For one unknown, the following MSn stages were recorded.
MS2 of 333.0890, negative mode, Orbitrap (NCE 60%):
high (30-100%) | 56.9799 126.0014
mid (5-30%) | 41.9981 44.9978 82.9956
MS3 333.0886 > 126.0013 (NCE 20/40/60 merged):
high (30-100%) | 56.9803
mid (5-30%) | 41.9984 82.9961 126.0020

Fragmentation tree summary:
C14H16F3N2O2S- -(C9H12F3NO)-> C5H4NOS-
{"adduct": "[M-H]-", "formula": "C14H17F3N2O2S", "smiles": "NC(=O)c1ccc(C(=O)NCC2CCC(C(F)(F)F)CC2)s1"}
